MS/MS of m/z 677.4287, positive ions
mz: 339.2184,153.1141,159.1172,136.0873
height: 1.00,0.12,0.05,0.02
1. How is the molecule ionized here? [2M+H]+
2. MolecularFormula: C20H26N4O
3. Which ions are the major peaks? 339.2184 C20H27N4O+, 159.1172 C12H15+, 153.1141 C7H13N4+
4. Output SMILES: Cc1cccc(C2(C(=O)NCc3nnc4n3CCCC4)CCCC2)c1
5. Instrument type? Bruker timsTOF Pro 2
6. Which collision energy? 20/40/60 eV combined
7. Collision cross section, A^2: 256.4
